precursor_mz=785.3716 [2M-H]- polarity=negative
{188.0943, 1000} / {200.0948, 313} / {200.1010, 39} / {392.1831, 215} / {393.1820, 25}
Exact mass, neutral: 393.1913
Molecular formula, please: C20H23N7O2
Notes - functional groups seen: amide, benzene ring, pyrazole
Which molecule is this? 4-[7-(5-ethyl-4H-1,2,4-triazol-3-yl)-2H,4H,5H,6H,7H-pyrazolo[4,3-c]pyridine-5-carbonyl]-N,N-dimethylbenzamide
Q: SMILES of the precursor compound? CCc1nnc(C2CN(C(=O)c3ccc(C(=O)N(C)C)cc3)Cc3c[nH]nc32)[nH]1
Instrument: Bruker timsTOF Pro 2
CE: 60 eV
CCS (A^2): 280.7
